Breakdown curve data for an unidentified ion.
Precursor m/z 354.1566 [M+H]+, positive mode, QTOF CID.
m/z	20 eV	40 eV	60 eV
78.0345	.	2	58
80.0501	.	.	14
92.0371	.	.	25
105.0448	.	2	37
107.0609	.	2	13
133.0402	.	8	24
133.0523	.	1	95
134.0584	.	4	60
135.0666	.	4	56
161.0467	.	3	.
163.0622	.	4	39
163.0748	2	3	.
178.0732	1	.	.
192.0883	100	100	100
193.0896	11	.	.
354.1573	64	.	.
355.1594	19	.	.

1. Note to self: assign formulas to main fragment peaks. 192.0883 C8H10N5O+; 163.0622 C7H7N4O+; 135.0666 C6H7N4+; 133.0523 C6H5N4+; 80.0501 C5H6N+; 78.0345 C5H4N+
2. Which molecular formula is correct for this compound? C18H19N5O3
3. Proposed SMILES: CN(C(=O)c1cnc2c(c1)nnn2C)C(C)(C)c1ccc2c(c1)OCO2
